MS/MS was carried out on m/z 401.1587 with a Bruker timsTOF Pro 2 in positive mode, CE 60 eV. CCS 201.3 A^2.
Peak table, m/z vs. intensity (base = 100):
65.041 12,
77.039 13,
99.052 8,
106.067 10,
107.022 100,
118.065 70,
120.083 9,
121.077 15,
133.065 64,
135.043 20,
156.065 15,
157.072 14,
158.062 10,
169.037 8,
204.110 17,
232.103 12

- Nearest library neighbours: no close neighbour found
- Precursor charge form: [M+Na]+
- Neutral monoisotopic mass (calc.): 378.1692
- Formulas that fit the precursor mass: C21H22N4O3 (+0.8 ppm), C14H22N10OS (-1.0 ppm), C16H28FN2O5P (-6.6 ppm), C10H28Cl2N8O3 (+8.8 ppm), C26H22N2O (-9.9 ppm); 86 CHNOPSFCl formulas within 10 ppm
- Which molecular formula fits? C21H22N4O3
- Formula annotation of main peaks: 158.062 C10H8NO+; 121.077 C7H9N2+; 120.083 C8H10N+; 107.022 C3H4N2NaO+; 106.067 C7H8N+; 77.039 C6H5+; 65.041 C5H5+
- Substance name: 1-{[2-({[5-(4-methoxyphenyl)-1,3-oxazol-2-yl]methyl}amino)phenyl]methyl}imidazolidin-2-one
- Annotated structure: COc1ccc(-c2cnc(CNc3ccccc3CN3CCNC3=O)o2)cc1
